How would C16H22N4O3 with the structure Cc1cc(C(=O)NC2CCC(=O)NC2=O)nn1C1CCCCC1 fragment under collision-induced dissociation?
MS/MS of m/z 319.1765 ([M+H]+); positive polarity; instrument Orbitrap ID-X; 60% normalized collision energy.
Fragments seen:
127.0499 ... 63 "C5H7N2O2+" | 109.0394 ... 100 "C5H5N2O+" | 83.0853 ... 9 "C6H11+" | 55.0540 ... 19 "C4H7+" | 54.0338 ... 2 "C3H4N+" | 53.0384 ... 5 "C4H5+"
